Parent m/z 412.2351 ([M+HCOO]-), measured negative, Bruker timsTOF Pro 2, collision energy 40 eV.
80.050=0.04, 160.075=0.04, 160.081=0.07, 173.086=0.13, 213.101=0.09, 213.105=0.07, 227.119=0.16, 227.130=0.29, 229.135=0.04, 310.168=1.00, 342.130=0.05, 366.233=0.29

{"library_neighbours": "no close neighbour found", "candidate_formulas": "C21H29N5O (-0.9 ppm), C18H30FN5O2 (-4.0 ppm), C17H37NO5S (-6.4 ppm), C16H35FN3O3P (-8.5 ppm), C24H33NS (+9.6 ppm); 22 CHNOPSFCl formulas within 10 ppm", "formula": "C21H29N5O", "groups": "amide, tertiary amine, benzene ring", "smiles": "CC(C)(C)n1cc(CN(Cc2ccc(C(=O)NC3CC3)cc2)C2CC2)nn1"}
